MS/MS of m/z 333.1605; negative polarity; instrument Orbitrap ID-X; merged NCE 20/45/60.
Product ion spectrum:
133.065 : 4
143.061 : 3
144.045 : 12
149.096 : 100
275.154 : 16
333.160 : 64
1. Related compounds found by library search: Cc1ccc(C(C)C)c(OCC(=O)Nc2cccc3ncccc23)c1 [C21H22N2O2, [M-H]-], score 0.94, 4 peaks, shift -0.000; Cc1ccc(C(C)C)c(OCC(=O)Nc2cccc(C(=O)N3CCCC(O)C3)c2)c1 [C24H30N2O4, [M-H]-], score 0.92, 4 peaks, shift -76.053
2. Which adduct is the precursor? [M-H]-
3. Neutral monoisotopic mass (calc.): 334.1681
4. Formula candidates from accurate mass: C18H26ClF3 (+0.8 ppm), C13H26N4O4S (+0.9 ppm), C21H22N2O2 (-1.1 ppm), C12H24FN6O2P (-1.4 ppm), C13H24ClFN6O (-1.9 ppm); 20 CHNOPSFCl formulas within 5 ppm
5. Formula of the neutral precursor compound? C21H22N2O2
6. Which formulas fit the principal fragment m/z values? 275.154 C19H19N2-; 149.096 C10H13O-; 143.061 C9H7N2-; 133.065 C9H9O-
7. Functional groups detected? amide, benzene ring, pyridine
8. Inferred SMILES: CC(C)(C)c1ccc(OCC(=O)Nc2cccc3ncccc23)cc1
